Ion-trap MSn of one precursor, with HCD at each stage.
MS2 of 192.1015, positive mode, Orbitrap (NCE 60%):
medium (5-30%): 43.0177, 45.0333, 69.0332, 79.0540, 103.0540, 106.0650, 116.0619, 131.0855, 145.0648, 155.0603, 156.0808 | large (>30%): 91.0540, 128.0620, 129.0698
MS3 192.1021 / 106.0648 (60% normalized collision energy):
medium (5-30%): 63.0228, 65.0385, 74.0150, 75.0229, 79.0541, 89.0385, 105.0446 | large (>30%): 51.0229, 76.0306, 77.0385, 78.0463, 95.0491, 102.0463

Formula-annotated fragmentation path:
C11H14NO2+, minus C4H6O2 gives C7H8N+
Adduct	[M+H]+
Formula	C11H13NO2
Smiles	O=C(O)C1CCNC1c1ccccc1
Name	2-phenylpyrrolidine-3-carboxylic acid
